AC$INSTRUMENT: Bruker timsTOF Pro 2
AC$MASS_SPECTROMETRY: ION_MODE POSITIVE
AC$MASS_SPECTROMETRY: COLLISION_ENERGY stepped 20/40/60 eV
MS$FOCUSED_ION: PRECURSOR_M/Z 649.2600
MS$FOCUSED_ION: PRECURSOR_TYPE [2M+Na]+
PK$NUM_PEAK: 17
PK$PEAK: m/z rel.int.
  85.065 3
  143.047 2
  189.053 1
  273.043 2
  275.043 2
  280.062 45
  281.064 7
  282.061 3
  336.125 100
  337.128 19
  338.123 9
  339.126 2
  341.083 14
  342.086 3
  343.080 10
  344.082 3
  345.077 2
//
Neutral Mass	313.1348
Precursor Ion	C30H46N2NaO8S2+
Fragments	336.125 C15H23NNaO4S+, 280.062 C11H15NNaO4S+
Formula	C15H23NO4S
Rdbe	5
Groups	amide; sulfone; benzene ring
Smiles	Cc1ccc(OCC(=O)NCCS(=O)(=O)C(C)(C)C)cc1
